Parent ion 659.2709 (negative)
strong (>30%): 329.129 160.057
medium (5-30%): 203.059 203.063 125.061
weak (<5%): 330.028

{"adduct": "[2M-H]-", "formula": "C18H19FN2O3", "fragments": "125.061 C7H9O2-", "groups": "carboxylic acid; amide; benzene ring; pyridine; aryl fluoride", "smiles": "Cc1nc2cc(F)ccc2cc1C(=O)NC1CCC(C(=O)O)CC1", "name": "4-(7-fluoro-2-methylquinoline-3-amido)cyclohexane-1-carboxylic acid", "instrument": "Bruker timsTOF Pro 2", "collision_energy": "60 eV", "ccs": "261.9"}
